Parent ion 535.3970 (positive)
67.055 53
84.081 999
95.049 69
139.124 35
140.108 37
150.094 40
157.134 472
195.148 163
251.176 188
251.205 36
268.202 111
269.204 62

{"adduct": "[2M+H]+", "formula": "C14H25N3O2", "smiles": "CCC(=O)N1CCCN(C(=O)C2(N)CCCC2)CC1", "instrument": "Bruker timsTOF Pro 2", "collision_energy": "60 eV", "ccs": "223.0"}
